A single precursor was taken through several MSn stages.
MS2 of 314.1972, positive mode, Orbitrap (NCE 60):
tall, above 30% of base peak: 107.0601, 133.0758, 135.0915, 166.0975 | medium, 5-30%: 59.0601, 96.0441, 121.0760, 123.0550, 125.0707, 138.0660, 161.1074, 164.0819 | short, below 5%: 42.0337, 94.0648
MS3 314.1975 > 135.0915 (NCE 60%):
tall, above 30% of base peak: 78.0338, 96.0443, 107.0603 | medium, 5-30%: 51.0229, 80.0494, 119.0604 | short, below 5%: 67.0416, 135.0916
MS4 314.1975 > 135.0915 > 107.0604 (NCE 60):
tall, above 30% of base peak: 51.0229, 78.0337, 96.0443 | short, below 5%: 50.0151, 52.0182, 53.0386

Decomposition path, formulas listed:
C17H24N5O+ -(C9H13N3O)-> C8H11N2+ -(C2H4)-> C6H7N2+
Adduct: [M+H]+
Formula: C17H23N5O
Smiles: CCOc1cc(N2CCCN(c3ccccn3)CC2)nc(C)n1
